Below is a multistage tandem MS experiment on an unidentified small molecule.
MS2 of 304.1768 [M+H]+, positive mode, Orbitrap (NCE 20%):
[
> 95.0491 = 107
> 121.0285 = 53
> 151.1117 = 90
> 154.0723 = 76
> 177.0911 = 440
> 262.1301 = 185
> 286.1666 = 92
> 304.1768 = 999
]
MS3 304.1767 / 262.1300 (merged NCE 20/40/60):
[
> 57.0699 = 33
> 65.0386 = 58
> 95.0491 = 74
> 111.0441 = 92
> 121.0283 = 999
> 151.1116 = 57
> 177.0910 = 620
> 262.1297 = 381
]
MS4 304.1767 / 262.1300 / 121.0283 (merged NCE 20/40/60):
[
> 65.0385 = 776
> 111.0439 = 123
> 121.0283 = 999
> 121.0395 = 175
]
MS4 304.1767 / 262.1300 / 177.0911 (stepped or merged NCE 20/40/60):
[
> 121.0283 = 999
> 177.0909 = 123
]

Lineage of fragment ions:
C15H22N5O2+, minus C3H6 gives C12H16N5O2+, minus C5H11N5 gives C7H5O2+
C15H22N5O2+, minus C3H6 gives C12H16N5O2+, minus CH3N5 gives C11H13O2+
Formula	C15H21N5O2
Smiles	CCCCOc1ccc(C(=O)Nc2nnn(CCC)n2)cc1
